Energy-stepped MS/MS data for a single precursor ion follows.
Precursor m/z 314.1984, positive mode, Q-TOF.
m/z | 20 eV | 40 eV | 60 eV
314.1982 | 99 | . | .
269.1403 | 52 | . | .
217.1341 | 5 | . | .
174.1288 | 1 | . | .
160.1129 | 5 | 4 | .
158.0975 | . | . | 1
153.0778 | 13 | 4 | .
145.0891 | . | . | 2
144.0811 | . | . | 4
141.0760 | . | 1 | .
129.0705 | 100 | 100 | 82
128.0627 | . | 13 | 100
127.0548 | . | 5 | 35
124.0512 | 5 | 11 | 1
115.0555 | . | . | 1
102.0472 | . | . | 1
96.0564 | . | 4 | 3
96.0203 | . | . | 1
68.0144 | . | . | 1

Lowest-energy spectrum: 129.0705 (C10H9+) on top. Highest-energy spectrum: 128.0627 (C10H8+) on top.
adduct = [M+H]+
fragments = 269.1403 C15H17N4O+, 153.0778 C6H9N4O+, 129.0705 C10H9+, 128.0627 C10H8+, 127.0548 C10H7+, 124.0512 C5H6N3O+
formula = C17H23N5O
smiles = CCn1nncc1C(=O)NCC1(N(C)C)Cc2ccccc2C1
